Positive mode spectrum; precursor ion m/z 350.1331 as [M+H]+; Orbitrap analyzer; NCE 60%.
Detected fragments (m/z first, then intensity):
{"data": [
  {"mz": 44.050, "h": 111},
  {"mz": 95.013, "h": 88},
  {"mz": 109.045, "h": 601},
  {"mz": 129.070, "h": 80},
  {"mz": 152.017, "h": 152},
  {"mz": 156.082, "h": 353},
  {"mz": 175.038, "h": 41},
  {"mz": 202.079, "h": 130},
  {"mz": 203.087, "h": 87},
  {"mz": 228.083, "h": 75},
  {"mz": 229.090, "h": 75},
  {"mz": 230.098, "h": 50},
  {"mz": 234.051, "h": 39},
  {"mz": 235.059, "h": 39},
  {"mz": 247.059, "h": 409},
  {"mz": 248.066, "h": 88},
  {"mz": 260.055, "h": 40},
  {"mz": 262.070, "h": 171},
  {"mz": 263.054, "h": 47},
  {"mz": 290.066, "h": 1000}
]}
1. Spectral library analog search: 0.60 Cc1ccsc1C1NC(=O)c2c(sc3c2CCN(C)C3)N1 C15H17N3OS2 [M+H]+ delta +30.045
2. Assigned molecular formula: C20H19N3OS
3. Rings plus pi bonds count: 13
4. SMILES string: CN1CCc2c(sc3c2C(=O)NC(c2ccc4ccccc4c2)N3)C1
